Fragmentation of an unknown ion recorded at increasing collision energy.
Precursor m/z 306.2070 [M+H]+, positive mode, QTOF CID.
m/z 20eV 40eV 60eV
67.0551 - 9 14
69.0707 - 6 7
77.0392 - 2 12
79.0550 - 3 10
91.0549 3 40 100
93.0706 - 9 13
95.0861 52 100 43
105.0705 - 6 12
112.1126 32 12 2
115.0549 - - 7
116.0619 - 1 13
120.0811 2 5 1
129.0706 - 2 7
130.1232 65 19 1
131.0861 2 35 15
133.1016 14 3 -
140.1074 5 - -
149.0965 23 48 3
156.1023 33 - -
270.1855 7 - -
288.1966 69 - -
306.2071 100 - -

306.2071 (C18H28NO3+) is most intense at low collision energy but is overtaken by 91.0549 (C7H7+) at high collision energy.
Q: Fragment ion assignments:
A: 288.1966 C18H26NO2+, 156.1023 C8H14NO2+, 149.0965 C10H13O+, 133.1016 C10H13+, 131.0861 C10H11+, 130.1232 C7H16NO+, 116.0619 C9H8+, 112.1126 C7H14N+
Q: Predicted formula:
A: C18H27NO3
Q: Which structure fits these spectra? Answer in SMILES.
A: CC(c1ccccc1)C(C)(O)C(=O)NCC1CCC(C)(C)O1
